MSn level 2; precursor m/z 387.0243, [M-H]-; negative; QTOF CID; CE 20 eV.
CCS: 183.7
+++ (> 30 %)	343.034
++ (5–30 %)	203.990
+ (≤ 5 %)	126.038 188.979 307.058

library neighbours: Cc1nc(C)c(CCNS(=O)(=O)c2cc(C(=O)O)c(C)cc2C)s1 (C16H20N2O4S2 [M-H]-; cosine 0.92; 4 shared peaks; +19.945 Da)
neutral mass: 388.0318
candidate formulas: C15H17ClN2O4S2 (-0.6 ppm), C9H13ClF4N2O8 (+4.9 ppm), C16H7ClF2N6O2 (+7.4 ppm), C15H17ClF4OS2 (-7.7 ppm); 234 CHNOPSFCl formulas within 10 ppm
formula: C15H17ClN2O4S2
precursor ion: C15H16ClN2O4S2-
fragments: 343.034 C14H16ClN2O2S2-; 307.058 C14H15N2O2S2-; 203.990 C7H7ClNO2S-
smiles: Cc1nc(C)c(CCNS(=O)(=O)c2cc(C)c(Cl)c(C(=O)O)c2)s1
